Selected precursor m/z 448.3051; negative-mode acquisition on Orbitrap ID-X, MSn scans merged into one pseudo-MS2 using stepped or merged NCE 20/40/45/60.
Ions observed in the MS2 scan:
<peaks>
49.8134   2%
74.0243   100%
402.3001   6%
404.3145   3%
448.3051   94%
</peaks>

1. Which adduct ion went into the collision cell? [M-H]-
2. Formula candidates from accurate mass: C21H44ClN5O3 (-2.0 ppm), C22H39N7O3 (+2.1 ppm), C26H43NO5 (-3.9 ppm), C17H39F4N7O2 (+5.0 ppm); 14 CHNOPSFCl formulas within 5 ppm
3. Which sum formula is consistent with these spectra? C26H43NO5
4. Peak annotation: 402.3001 C25H40NO3-; 74.0243 C2H4NO2-
5. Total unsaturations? 6
6. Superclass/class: Steroids and steroid derivatives / Bile acids, alcohols and derivatives
7. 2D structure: CC(CCC(=O)NCC(=O)O)C1CCC2C3CCC4CC(O)CCC4(C)C3CC(O)C12C
8. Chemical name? Glycodeoxycholic acid
9. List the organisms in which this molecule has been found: Streptomyces nigra, Caenorhabditis elegans
